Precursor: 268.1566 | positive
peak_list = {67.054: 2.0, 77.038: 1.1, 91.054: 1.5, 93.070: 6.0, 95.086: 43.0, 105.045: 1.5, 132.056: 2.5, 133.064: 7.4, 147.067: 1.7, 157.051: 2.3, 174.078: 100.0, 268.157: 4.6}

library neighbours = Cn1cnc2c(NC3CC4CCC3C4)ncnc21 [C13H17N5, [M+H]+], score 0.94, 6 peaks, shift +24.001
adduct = [M+H]+
formula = C15H17N5
fragments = 174.078 C8H8N5+, 95.086 C7H11+, 93.070 C7H9+
smiles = c1cnc(-c2ccnc(NC3CC4CCC3C4)n2)cn1
name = N-{bicyclo[2.2.1]heptan-2-yl}-4-(pyrazin-2-yl)pyrimidin-2-amine
instrument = Bruker timsTOF Pro 2
collision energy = 40 eV
